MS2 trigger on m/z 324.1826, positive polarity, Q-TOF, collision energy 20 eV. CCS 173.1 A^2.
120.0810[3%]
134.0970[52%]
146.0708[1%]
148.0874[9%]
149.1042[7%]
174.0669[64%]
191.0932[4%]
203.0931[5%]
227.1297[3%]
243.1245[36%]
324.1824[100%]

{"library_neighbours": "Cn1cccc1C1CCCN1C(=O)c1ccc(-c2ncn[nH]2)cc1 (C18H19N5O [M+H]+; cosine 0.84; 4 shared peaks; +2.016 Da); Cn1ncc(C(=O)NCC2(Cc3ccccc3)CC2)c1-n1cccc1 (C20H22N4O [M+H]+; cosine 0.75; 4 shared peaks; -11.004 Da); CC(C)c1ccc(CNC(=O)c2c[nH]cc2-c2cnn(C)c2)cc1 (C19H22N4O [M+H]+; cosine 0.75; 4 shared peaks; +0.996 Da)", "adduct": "[M+H]+", "formula": "C18H21N5O", "precursor_ion": "C18H22N5O+", "smiles": "Cc1cc(C(=O)N2CCCC2c2cccn2C)c2cnn(C)c2n1", "name": "2-(1-{1,6-dimethyl-1H-pyrazolo[3,4-b]pyridine-4-carbonyl}pyrrolidin-2-yl)-1-methyl-1H-pyrrole"}
